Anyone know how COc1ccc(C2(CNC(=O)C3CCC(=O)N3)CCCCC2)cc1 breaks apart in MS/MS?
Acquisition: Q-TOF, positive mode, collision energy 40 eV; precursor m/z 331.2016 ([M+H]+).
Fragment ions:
84.045 28 C4H6NO+
95.086 12 C7H11+
112.113 7 C7H14N+
121.065 100 C8H9O+
129.067 6 C5H9N2O2+
Collision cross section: 172.2
